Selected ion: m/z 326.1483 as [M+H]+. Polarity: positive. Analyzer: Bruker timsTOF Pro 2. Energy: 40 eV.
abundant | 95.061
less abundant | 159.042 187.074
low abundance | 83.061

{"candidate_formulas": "C16H18F3N3O (+2.5 ppm), C10H20F5N3O3 (-4.5 ppm), C13H27NO4S2 (+8.8 ppm); 37 CHNOPSFCl formulas within 10 ppm", "formula": "C16H18F3N3O", "precursor_ion": "C16H19F3N3O+", "fragments": "187.074 C10H10F3+, 95.061 C5H7N2+", "groups": "amide, benzene ring, pyrazole, trifluoromethyl", "name": "2-methyl-N-[(1-methyl-1H-pyrazol-4-yl)methyl]-2-[3-(trifluoromethyl)phenyl]propanamide", "smiles": "Cn1cc(CNC(=O)C(C)(C)c2cccc(C(F)(F)F)c2)cn1"}
